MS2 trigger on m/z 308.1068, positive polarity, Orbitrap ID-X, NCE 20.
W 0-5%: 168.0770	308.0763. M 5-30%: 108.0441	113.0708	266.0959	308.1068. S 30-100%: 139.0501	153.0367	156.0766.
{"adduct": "[M+H]+", "formula": "C14H17N3O3S", "smiles": "COc1nn(C)cc1C(=O)NCCc1ccc(C(C)=O)s1"}
